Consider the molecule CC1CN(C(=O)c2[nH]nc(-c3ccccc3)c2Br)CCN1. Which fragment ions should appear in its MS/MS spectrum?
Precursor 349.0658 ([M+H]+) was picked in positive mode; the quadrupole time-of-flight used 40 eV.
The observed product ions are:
[332.039,2]
[292.009,13]
[248.966,100]
[247.982,34]
[193.961,7]
[192.966,3]
[169.064,7]
[142.054,3]
[114.047,3]
CCS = 172.2
